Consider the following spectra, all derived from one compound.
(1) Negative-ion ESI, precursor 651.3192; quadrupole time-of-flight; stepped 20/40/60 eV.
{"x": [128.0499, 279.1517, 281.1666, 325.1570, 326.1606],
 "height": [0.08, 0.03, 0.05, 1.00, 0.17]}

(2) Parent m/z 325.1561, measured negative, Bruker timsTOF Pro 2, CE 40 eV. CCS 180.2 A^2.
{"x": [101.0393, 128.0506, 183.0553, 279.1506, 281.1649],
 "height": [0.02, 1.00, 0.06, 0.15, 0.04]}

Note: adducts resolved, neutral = 326.1632 from 651.3192 as [2M-H]-; 326.1634 from 325.1561 as [M-H]-.
FORMULA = C19H22N2O3
FRAGMENTS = from the [2M-H]- precursor, 325.1570 C19H21N2O3-, 281.1666 C18H21N2O-, 279.1517 C18H19N2O-, 128.0499 C9H6N-
SMILES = OC(=O)C(C)(C)C1CCCN(C(=O)c2cccc3cnccc23)C1
